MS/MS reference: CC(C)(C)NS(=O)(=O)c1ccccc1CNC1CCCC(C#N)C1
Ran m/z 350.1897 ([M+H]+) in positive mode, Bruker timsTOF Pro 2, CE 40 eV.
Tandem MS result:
strong (>30%): 294.1276 [C14H20N3O2S+] 170.0274 [C7H8NO2S+] 134.0063 [C7H4NS+]
medium (5-30%): 153.0024 [C7H5O2S+] 152.0167 [C7H6NOS+] 125.1077 [C7H13N2+] 125.0059 [C6H5OS+] 109.0111 [C6H5S+]
weak (<5%): 108.0811 [C7H10N+] 81.0706 [C6H9+]
Collision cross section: 186.1
